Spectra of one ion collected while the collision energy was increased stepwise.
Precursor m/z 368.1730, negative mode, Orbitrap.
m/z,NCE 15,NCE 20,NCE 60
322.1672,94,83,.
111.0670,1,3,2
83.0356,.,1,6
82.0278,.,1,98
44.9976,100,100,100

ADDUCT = [M+HCOO]-
FRAGMENTS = 322.1672 C18H20N5O-; 82.0278 C2H2N4-
FORMULA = C18H21N5O
SMILES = CCOc1ccc(CNc2ccc(CNc3ncn[nH]3)cc2)cc1
